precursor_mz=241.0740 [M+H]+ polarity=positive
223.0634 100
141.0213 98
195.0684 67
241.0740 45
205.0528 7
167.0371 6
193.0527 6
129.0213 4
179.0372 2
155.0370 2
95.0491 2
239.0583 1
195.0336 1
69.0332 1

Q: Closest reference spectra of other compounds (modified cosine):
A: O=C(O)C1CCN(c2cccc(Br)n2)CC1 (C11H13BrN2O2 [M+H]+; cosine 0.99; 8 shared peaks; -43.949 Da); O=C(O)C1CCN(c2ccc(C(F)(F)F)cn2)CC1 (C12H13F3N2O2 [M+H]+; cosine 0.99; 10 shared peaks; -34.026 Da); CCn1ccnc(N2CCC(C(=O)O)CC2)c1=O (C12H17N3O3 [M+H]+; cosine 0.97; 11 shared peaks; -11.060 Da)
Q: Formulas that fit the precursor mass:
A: C8H16O6S (-0.1 ppm), C11H13ClN2O2 (+0.7 ppm), C6H10F2N4O4 (-1.2 ppm), C9H9FN4O3 (+3.6 ppm), C7H11F3N4S (+4.5 ppm); 9 CHNOPSFCl formulas within 5 ppm
Q: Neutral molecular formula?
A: C11H13ClN2O2
Q: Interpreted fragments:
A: 223.0634 C11H12ClN2O+; 205.0528 C11H10ClN2+; 195.0684 C10H12ClN2+; 193.0527 C10H10ClN2+; 167.0371 C8H8ClN2+; 141.0213 C6H6ClN2+; 129.0213 C5H6ClN2+
Q: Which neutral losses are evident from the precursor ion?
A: H2O (water) to 223.0634, H4O2 (two waters) to 205.0528, CH2O2 (formic acid (or H2O + CO)) to 195.0684
Q: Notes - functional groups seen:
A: carboxylic acid, pyridine, piperidine, aryl chloride
Q: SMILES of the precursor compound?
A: O=C(O)C1CCN(c2ccc(Cl)cn2)CC1
Q: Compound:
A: 1-(5-chloropyridin-2-yl)piperidine-4-carboxylic acid
Q: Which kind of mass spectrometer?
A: Orbitrap ID-X
Q: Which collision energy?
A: 30% (normalized)
